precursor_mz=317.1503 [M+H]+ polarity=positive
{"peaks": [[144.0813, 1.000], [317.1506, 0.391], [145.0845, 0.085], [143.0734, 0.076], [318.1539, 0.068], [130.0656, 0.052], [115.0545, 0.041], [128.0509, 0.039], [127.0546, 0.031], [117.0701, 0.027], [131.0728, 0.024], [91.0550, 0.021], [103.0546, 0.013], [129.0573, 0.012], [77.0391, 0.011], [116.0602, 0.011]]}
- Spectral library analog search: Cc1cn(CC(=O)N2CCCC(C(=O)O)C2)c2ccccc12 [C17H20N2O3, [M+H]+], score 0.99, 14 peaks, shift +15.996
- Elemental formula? C17H20N2O4
- Present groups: carboxylic acid; amide; alcohol; benzene ring; indole; piperidine
- Inferred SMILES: n1(CC(=O)N2CCC(O)(C(=O)O)CC2)c(C)cc2ccccc21
- Assigned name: 4-hydroxy-1-[2-(2-methyl-1H-indol-1-yl)acetyl]piperidine-4-carboxylic acid
- Instrument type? Bruker timsTOF Pro 2
- Which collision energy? stepped 20/40/60 eV
- CCS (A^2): 260.0
